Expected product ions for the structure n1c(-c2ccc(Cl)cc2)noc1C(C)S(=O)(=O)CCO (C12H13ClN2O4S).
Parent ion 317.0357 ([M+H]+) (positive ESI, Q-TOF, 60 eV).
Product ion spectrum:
+++, >30%: 110.9998, 125.0032, 152.0146
++, 5-30%: 74.0151, 75.0235, 90.0340, 98.9995, 138.0096, 139.0080
+, <5%: 117.0447, 118.9804, 155.0225
